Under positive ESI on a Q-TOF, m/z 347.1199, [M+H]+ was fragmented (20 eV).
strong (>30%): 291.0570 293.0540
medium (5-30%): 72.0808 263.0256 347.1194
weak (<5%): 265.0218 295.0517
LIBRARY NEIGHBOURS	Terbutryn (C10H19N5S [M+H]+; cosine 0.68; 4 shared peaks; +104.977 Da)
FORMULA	C15H23ClN2O3S
NEUTRAL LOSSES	C4H8 (butene) to 291.0570
GROUPS	amide, sulfonamide, benzene ring, aryl chloride
SMILES	CCN(CC)S(=O)(=O)c1cc(C(=O)NC(C)(C)C)ccc1Cl
